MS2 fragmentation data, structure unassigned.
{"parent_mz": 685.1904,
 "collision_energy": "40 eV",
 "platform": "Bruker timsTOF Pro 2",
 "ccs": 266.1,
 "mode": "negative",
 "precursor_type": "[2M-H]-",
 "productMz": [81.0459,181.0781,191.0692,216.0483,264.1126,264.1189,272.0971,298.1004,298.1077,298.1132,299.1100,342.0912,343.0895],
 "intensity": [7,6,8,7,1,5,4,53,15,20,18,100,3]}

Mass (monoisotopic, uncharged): 343.0991
Annotated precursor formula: C34H33N6O6S2-
Proposed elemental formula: C17H17N3O3S
Functional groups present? carboxylic acid, amide, pyridine, thiazole
Candidate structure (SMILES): C(=O)(O)c1ccc(C(=O)N(CC=C)c2nc3c(s2)CCCC3)nc1
